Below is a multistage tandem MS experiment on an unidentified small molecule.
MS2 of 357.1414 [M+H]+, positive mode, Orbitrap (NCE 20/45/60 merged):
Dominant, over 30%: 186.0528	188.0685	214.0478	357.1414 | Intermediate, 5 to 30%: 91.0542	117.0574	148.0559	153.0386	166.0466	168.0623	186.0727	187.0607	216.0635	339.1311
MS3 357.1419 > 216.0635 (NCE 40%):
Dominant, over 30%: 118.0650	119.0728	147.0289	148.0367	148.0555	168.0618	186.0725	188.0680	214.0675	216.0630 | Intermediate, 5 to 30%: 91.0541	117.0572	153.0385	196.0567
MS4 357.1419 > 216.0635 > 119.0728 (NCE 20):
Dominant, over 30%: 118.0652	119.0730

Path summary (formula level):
C17H20F3N2O3+ -(C7H11NO2)-> C10H9F3NO+ -(C2F3O)-> C8H9N+
1. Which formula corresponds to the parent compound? C17H19F3N2O3
2. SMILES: O=C(O)CC1CCCN(C(=O)c2cc(C3CC3)nc(C(F)(F)F)c2)C1
